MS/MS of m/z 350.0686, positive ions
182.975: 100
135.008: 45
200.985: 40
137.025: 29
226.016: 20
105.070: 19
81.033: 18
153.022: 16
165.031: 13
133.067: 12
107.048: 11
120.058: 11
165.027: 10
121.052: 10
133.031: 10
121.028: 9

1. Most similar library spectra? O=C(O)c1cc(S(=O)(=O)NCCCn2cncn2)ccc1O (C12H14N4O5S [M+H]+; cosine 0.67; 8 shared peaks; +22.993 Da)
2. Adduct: [M+H]+
3. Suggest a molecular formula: C16H15NO6S
4. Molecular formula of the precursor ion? C16H16NO6S+
5. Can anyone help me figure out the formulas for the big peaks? 226.016 C9H8NO4S+, 200.985 C7H5O5S+, 182.975 C7H3O4S+, 135.008 C7H3O3+, 121.052 C7H7NO+, 120.058 C8H8O+, 107.048 C7H7O+, 105.070 C8H9+
6. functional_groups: carboxylic acid, phenol, sulfonamide, benzene ring
7. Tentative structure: O=C(O)c1cc(S(=O)(=O)N2CCOc3ccccc3C2)ccc1O
8. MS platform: Bruker timsTOF Pro 2
9. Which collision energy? 40 eV
10. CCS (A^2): 175.1
